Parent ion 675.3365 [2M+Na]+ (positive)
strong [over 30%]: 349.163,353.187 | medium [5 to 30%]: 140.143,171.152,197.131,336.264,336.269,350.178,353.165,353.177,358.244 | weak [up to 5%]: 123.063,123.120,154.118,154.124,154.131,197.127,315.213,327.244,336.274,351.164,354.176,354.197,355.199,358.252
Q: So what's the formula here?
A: C18H22N4O2
Q: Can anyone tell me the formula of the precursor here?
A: C36H44N8NaO4+
Q: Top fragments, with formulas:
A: 349.163 C18H22N4NaO2+
Q: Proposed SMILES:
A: c1(NC(=O)N2CCc3ccccc3C2CC)cc(COC)ncn1
Q: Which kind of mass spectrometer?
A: Bruker timsTOF Pro 2
Q: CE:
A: 20/40/60 eV combined
Q: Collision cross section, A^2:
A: 266.8
